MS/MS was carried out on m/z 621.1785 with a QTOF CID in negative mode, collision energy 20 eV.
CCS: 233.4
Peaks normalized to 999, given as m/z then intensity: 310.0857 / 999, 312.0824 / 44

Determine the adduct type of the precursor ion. [2M-H]-. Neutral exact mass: 311.0924. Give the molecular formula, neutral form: C15H18ClNO4. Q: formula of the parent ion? C30H35Cl2N2O8-.
